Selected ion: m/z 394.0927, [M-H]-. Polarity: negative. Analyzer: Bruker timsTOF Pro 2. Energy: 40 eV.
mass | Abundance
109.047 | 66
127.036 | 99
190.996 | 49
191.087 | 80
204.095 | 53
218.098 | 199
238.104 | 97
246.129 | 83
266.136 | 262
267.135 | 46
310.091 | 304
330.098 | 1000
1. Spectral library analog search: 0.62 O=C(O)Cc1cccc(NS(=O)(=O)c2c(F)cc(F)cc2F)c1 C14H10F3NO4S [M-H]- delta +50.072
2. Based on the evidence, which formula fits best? C19H19F2NO4S
3. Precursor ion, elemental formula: C19H18F2NO4S-
4. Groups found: carboxylic acid, sulfonamide, benzene ring, piperidine, aryl fluoride
5. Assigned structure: Cc1ccc(S(=O)(=O)N2CCC(C(=O)O)(c3ccccc3)CC2)c(F)c1F
